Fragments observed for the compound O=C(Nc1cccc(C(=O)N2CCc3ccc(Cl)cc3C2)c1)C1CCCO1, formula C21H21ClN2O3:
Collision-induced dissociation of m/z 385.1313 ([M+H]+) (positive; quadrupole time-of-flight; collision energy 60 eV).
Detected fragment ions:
medium (5 to 30%) | 71.050,115.055,116.063,140.050,146.024,190.087
strong (over 30%) | 92.050,120.045,141.058,159.070,176.028,194.037
